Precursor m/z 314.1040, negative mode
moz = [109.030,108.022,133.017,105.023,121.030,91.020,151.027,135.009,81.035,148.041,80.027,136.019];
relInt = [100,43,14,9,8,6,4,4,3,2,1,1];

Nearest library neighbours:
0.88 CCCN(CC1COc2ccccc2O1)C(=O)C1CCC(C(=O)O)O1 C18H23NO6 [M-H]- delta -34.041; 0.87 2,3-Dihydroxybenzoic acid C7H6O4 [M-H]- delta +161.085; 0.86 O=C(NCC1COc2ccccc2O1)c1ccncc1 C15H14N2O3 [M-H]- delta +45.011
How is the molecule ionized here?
[M-H]-
Which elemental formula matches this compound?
C17H17NO5
Structure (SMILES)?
COc1ccc(C(=O)NCC2COc3ccccc3O2)c(O)c1
Name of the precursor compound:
N-[(2,3-dihydro-1,4-benzodioxin-2-yl)methyl]-2-hydroxy-4-methoxybenzamide
Instrument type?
Bruker timsTOF Pro 2
Collision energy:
60 eV
Collision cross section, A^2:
178.8
